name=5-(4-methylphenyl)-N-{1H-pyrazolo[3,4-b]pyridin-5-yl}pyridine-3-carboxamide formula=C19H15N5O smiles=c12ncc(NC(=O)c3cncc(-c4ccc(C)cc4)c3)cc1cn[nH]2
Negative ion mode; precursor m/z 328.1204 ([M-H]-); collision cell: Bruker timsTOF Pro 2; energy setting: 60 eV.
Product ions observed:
#m/z,INTENSITY [%]
159.0251,34.4
159.0324,100.0
168.0806,29.5
177.0704,2.1
297.0692,2.1
